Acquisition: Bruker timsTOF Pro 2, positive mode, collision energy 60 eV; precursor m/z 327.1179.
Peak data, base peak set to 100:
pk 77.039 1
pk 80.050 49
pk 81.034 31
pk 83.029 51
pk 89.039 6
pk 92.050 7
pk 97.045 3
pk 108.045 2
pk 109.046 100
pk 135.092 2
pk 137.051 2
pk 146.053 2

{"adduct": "[M+H]+", "formula": "C15H19FN2O3S", "fragments": "109.046 C7H6F+, 92.050 C6H6N+, 89.039 C7H5+, 81.034 C5H5O+, 80.050 C5H6N+", "diagnostic_ions": "109.046 = fluorobenzyl", "groups": "tertiary amine; sulfonamide; benzene ring; furan; aryl fluoride", "smiles": "S(=O)(=O)(NCC(c1ccco1)N(C)C)c1cc(C)ccc1F"}
